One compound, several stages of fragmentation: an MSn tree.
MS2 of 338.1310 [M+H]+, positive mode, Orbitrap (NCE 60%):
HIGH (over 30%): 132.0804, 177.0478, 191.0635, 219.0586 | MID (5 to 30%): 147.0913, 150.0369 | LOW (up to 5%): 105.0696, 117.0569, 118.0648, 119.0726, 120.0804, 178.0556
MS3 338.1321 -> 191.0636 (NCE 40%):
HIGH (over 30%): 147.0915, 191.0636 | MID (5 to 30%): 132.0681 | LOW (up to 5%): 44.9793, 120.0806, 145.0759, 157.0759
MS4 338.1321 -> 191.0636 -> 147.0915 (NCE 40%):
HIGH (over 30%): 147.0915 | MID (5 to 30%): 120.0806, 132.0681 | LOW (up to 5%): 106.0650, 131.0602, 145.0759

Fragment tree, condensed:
C19H20N3OS+ -(C9H9NO)-> C10H11N2S+ -(CS)-> C9H11N2+
Formula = C19H19N3OS
Smiles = C(=O)(CSc1nc2cc(C)c(C)cc2[nH]1)N1CCc2ccccc21
